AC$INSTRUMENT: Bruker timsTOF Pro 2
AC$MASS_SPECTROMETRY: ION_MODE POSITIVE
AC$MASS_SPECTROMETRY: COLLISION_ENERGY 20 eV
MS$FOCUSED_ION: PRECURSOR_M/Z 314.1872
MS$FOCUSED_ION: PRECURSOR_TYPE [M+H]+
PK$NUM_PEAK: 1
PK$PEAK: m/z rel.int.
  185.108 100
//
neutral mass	313.1790
candidate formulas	C12H29Cl2N5 (-0.2 ppm), C18H23N3O2 (+2.9 ppm), C8H21F2N9O2 (+4.1 ppm); 26 CHNOPSFCl formulas within 10 ppm
formula	C18H23N3O2
precursor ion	C18H24N3O2+
fragments	185.108 C12H13N2+
smiles	CCn1cc(CN2CCCC2CC(=O)O)c(-c2ccccc2)n1
